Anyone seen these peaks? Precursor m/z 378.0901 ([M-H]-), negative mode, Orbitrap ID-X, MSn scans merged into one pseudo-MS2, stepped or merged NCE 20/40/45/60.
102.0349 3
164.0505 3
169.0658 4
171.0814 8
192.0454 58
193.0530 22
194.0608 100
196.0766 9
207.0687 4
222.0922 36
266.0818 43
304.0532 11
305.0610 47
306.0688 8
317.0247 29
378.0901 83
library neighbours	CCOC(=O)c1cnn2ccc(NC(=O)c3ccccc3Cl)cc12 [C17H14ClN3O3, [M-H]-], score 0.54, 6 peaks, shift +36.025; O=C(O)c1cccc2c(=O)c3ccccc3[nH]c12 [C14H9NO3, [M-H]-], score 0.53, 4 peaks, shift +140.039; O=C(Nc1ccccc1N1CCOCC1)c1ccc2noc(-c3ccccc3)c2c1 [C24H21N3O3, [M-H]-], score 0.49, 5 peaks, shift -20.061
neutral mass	379.0975
formula	C22H18ClNO3
fragments	304.0532 C19H11ClNO-, 266.0818 C16H12NO3-, 222.0922 C15H12NO-, 196.0766 C13H10NO-, 194.0608 C13H8NO-, 193.0530 C13H7NO-, 192.0454 C13H6NO-, 171.0814 C12H11O-
smiles	CCOC(=O)C1=C(C)NC2=C(C(=O)c3ccccc32)C1c1cccc(Cl)c1
